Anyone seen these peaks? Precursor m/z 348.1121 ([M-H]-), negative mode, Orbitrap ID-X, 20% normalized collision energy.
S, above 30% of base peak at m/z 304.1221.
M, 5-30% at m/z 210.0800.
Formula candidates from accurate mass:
C17H20ClN3O3 (+0.2 ppm), C9H22Cl2FN7O2 (-0.7 ppm), C12H17F2N5O5 (-1.1 ppm), C14H24Cl2F3NO (+1.9 ppm); 36 CHNOPSFCl formulas within 5 ppm
What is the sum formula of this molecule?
C17H20ClN3O3
Elemental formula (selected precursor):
C17H19ClN3O3-
Main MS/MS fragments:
304.1221 C16H19ClN3O-; 210.0800 C10H13ClN3-
Can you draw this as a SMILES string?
O=C(O)C1(C(=O)N2CCC(Nc3ncccc3Cl)CC2)CC=CC1
